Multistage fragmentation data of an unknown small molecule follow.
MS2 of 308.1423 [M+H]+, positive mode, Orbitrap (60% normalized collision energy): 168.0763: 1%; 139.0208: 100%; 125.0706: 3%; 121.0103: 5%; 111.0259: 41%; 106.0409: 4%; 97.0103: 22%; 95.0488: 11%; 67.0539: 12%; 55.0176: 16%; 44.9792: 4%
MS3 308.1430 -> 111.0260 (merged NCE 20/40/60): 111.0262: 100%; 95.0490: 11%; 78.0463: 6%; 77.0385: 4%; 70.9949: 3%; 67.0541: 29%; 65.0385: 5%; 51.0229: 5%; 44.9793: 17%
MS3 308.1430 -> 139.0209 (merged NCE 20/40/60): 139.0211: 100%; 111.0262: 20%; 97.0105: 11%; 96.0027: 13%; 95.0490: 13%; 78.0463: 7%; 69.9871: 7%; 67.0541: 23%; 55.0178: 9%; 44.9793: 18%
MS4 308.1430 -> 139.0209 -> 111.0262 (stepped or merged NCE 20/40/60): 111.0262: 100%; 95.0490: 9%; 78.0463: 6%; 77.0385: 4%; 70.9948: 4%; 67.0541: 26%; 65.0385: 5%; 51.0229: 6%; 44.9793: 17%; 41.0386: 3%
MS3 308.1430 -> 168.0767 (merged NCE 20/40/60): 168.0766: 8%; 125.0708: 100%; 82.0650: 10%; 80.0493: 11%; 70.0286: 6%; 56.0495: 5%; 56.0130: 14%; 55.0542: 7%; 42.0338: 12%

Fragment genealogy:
C15H22N3O2S+ -(C9H15N3O2)-> C6H7S+
C15H22N3O2S+ -(C8H15N3O)-> C7H7OS+ -(CO)-> C6H7S+
C15H22N3O2S+ -(C8H12S)-> C7H10N3O2+
- What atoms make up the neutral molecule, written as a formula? C15H21N3O2S
- Report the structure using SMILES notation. CCc1ccsc1C(=O)N1CCC(N2CCNC2=O)CC1
